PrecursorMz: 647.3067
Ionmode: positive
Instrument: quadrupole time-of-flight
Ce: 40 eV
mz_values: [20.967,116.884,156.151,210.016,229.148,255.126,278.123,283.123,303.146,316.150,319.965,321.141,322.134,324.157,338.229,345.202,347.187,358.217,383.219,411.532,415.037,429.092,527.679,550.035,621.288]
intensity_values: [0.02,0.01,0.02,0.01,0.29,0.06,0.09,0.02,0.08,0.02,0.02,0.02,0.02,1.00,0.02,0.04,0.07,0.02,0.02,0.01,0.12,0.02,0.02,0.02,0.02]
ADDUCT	[2M+H]+
FORMULA	C16H17N7O
PRECURSOR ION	C32H35N14O2+
NAME	4-(1-methyl-1H-1,2,4-triazol-3-yl)-N-{5H,6H,7H,8H-[1,2,4]triazolo[4,3-a]pyridin-3-yl}benzamide
SMILES	Cn1cnc(-c2ccc(C(=O)Nc3nnc4n3CCCC4)cc2)n1
